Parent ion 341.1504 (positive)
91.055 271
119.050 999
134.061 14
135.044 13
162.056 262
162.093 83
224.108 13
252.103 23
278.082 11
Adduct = [M+H]+
Candidate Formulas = C19H20N2O4 (+2.4 ppm), C9H18F2N8O4 (+3.6 ppm), C17H17FN6O (-4.9 ppm); 62 CHNOPSFCl formulas within 10 ppm
Formula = C19H20N2O4
Diagnostic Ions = 91.055 = benzyl/tropylium
Smiles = CN(C)C(=O)c1cccc(COC(=O)c2cc3c([nH]c2=O)CCC3)c1
Instrument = Bruker timsTOF Pro 2
Collision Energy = 40 eV
